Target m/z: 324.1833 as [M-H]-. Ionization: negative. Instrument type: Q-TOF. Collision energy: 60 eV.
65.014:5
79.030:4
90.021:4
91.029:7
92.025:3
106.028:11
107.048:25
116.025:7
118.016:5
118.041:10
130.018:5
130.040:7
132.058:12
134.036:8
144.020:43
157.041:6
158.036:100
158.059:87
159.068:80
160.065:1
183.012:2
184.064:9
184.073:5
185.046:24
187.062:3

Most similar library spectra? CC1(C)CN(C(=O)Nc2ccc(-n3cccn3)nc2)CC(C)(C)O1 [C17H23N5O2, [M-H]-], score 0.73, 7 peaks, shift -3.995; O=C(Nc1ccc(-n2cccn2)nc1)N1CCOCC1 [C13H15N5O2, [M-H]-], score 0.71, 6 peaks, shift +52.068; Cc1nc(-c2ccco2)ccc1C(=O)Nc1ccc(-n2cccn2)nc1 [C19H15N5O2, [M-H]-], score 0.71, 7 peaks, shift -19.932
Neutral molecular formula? C18H23N5O
Peak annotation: 185.046 C9H5N4O-; 159.068 C8H7N4-; 132.058 C7H6N3-; 107.048 C7H7O-; 106.028 C6H4NO-
Anyone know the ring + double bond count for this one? 10
2D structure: CC(C)C1N(C(=O)Nc2ccc(-n3cccn3)nc2)CC12CCC2
Can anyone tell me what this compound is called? 1-(propan-2-yl)-N-[6-(1H-pyrazol-1-yl)pyridin-3-yl]-2-azaspiro[3.3]heptane-2-carboxamide
